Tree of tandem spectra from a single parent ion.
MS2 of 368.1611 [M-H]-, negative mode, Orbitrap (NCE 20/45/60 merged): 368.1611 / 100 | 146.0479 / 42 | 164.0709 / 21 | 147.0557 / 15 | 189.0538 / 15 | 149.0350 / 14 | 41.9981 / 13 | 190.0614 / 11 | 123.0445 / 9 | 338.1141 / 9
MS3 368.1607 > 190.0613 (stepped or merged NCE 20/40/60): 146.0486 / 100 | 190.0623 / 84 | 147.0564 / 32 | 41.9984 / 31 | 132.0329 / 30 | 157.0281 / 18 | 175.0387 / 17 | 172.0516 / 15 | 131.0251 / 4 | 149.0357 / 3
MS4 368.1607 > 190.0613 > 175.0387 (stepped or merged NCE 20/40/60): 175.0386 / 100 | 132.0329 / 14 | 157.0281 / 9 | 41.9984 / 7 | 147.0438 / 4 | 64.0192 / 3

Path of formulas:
C20H22N3O4- -(C11H14O2)-> C9H8N3O2- -(CH3)-> C8H5N3O2-
Assigned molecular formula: C20H23N3O4
Enter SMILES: COc1cc(C)c(C(C)NC(=O)c2ccc3[nH]c(=O)n(C)c3c2)cc1OC
